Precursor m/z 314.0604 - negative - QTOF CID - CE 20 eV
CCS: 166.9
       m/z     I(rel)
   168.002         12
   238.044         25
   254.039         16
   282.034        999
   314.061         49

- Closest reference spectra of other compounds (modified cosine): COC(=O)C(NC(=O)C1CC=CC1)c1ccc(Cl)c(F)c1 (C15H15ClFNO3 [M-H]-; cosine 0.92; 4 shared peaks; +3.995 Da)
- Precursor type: [M-H]-
- What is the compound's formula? C14H15ClFNO4
- Assign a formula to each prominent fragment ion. 282.034 C13H10ClFNO3-
- Report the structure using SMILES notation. COC(=O)C(NC(=O)C1CCOC1)c1ccc(Cl)c(F)c1
- Exam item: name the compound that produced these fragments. methyl 2-(4-chloro-3-fluorophenyl)-2-[(oxolan-3-yl)formamido]acetate
